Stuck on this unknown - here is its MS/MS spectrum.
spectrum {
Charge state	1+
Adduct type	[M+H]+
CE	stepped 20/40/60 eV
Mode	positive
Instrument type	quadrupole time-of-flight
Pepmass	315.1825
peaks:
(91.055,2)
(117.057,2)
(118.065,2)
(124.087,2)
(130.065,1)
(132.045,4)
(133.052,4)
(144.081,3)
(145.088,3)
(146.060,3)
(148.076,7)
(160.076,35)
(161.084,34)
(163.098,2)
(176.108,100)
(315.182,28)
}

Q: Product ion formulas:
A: 176.108 C11H14NO+; 161.084 C8H9N4+; 160.076 C10H10NO+; 148.076 C9H10NO+; 132.045 C8H6NO+
Q: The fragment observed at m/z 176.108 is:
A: C11H14NO+
Q: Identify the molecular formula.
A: C17H22N4O2
Q: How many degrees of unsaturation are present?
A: 9
Q: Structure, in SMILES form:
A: COc1cccc2c1N(CC(=O)Nc1cc(C)nn1C)CCC2
